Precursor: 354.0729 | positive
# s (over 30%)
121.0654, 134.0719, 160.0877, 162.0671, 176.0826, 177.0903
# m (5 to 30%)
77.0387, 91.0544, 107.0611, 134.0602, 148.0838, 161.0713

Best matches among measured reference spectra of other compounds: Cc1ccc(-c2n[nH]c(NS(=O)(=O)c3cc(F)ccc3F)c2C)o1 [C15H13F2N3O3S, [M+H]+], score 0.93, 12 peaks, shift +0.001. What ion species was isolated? [M+H]+. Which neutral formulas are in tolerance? C14H18ClF2NO3S (-2.2 ppm), C15H13F2N3O3S (+3.0 ppm), C17H20ClNOS2 (-5.3 ppm); 123 CHNOPSFCl formulas within 10 ppm. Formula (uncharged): C15H13F2N3O3S. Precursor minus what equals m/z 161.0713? C6H5F2NO2S. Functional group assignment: sulfonamide; benzene ring; furan; pyrazole; aryl fluoride. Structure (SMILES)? Cc1ccc(-c2n[nH]c(NS(=O)(=O)c3ccc(F)c(F)c3)c2C)o1. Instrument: Bruker timsTOF Pro 2. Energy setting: 40 eV. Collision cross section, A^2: 180.5.
